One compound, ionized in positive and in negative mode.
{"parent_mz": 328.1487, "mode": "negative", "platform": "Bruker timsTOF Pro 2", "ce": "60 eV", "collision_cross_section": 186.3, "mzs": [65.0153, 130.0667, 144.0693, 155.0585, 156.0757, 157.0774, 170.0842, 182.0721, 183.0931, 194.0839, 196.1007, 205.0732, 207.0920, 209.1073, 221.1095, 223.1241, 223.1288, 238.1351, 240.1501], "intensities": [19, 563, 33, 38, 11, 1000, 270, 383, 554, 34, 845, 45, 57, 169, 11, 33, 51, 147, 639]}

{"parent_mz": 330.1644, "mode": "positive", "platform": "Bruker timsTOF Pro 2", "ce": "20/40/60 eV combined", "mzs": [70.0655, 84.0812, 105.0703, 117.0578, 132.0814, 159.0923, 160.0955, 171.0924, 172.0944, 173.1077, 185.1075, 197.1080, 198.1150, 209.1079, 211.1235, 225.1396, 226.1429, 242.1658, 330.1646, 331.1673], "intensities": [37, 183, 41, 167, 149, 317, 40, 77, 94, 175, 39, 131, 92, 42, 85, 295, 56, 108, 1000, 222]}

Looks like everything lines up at 329.1560 from 328.1487 as [M-H]-, 329.1571 from 330.1644 as [M+H]+ neutral.
Q: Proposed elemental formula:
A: C18H23N3OS
Q: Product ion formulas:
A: from the [M-H]- precursor, 240.1501 C15H18N3-, 196.1007 C13H12N2-, 183.0931 C12H11N2-, 182.0721 C11H8N3-, 157.0774 C10H9N2-
Q: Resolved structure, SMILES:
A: CSCC(=O)N1CCCCC1c1nc(-c2ccc(C)cc2)c[nH]1
Q: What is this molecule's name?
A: 1-{2-[4-(4-methylphenyl)-1H-imidazol-2-yl]piperidin-1-yl}-2-(methylsulfanyl)ethan-1-one
